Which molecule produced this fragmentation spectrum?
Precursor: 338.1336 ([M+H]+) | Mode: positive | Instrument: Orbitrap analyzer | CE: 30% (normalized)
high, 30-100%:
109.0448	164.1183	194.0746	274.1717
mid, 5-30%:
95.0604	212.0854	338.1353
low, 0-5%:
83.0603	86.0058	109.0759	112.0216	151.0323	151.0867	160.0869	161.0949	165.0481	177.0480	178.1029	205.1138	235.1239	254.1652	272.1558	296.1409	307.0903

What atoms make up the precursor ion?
C16H21FN3O2S+
Which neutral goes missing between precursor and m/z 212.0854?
C7H7FO
Formula:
C16H20FN3O2S
Predicted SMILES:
Cn1ccc(C2CCCN(S(=O)(=O)Cc3ccccc3F)C2)n1
